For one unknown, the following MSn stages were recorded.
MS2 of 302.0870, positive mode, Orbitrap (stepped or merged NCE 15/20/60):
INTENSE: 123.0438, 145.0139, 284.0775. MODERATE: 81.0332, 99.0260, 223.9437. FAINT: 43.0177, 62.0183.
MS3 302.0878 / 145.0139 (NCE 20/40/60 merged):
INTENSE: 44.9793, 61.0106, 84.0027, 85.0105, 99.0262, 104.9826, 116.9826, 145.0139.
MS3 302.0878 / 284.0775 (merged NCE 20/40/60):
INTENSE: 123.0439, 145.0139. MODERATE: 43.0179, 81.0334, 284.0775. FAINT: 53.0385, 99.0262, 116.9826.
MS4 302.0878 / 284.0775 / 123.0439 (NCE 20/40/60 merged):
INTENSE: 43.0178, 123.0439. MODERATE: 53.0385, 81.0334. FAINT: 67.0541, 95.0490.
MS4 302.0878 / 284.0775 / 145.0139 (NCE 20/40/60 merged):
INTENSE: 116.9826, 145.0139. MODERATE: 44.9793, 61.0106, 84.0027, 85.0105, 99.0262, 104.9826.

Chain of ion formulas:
C13H20NO3S2+, minus C7H11NO3 gives C6H9S2+
C13H20NO3S2+, minus H2O gives C13H18NO2S2+, minus C6H11NS2 gives C7H7O2+
C13H20NO3S2+, minus H2O gives C13H18NO2S2+, minus C7H9NO2 gives C6H9S2+
Question: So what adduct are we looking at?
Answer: [M+H]+
Question: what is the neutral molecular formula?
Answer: C13H19NO3S2
Question: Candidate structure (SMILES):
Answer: Cc1cc(C(=O)NCC2(O)CSCCSC2)c(C)o1
